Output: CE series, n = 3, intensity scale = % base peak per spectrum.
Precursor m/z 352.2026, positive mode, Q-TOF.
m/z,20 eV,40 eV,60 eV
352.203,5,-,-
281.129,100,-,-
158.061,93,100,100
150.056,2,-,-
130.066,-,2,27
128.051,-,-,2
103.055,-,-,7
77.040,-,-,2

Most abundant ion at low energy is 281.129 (C17H17N2O2+); at high energy it is 158.061 (C10H8NO+).
Adduct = [M+H]+
Fragments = 281.129 C17H17N2O2+; 158.061 C10H8NO+; 130.066 C9H8N+
Formula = C21H25N3O2
Smiles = Cc1ccc(C(CNC(=O)c2cn(C)c3ccccc23)N2CCCC2)o1
